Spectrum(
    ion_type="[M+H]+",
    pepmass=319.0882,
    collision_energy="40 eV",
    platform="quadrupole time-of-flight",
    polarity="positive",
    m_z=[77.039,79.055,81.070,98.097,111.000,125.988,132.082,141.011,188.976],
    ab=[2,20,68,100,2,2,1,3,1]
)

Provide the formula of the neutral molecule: C13H19ClN2O3S. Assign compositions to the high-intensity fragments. 98.097 C6H12N+; 81.070 C6H9+; 79.055 C6H7+. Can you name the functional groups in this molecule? methoxy, primary amine, sulfonamide, benzene ring, aryl chloride. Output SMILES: COc1ccc(Cl)c(S(=O)(=O)NC2(CN)CCCC2)c1. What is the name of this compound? N-[1-(aminomethyl)cyclopentyl]-2-chloro-5-methoxybenzene-1-sulfonamide.
